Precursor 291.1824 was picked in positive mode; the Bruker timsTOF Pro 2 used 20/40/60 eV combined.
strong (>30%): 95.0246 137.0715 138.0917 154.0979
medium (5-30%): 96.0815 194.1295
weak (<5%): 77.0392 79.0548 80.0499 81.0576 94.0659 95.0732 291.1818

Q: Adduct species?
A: [M+H]+
Q: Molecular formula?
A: C15H22N4O2
Q: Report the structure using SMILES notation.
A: Cc1noc(C)c1C(C)(C)NC(=O)c1ccn(C(C)C)n1
Q: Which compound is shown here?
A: N-[2-(3,5-dimethyl-1,2-oxazol-4-yl)propan-2-yl]-1-(propan-2-yl)-1H-pyrazole-3-carboxamide
